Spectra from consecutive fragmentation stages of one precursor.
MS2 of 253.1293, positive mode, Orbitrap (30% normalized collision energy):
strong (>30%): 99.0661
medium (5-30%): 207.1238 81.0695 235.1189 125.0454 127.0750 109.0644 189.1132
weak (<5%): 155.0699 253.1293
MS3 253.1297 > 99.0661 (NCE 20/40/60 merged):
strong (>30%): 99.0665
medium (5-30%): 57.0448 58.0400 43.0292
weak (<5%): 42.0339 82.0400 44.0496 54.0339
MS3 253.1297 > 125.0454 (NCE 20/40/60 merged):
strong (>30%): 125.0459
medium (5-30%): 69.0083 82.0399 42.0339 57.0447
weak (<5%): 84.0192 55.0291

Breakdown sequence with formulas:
C11H17N4O3+ -(C8H10O3)-> C3H7N4+
C11H17N4O3+ -(C7H12O2)-> C4H5N4O+
Question: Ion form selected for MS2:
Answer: [M+H]+
Question: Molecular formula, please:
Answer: C11H16N4O3
Question: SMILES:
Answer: Cc1nc(NC(=O)C2CCCC(C(=O)O)C2)n[nH]1
